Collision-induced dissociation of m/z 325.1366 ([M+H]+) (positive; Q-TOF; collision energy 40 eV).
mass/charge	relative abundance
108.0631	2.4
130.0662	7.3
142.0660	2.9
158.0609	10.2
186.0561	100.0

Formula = C16H18F2N2O3
Name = N-(2,2-difluoroethyl)-4-hydroxy-N-(2-methoxyethyl)-8-methylquinoline-3-carboxamide
Smiles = COCCN(CC(F)F)C(=O)c1cnc2c(C)cccc2c1O
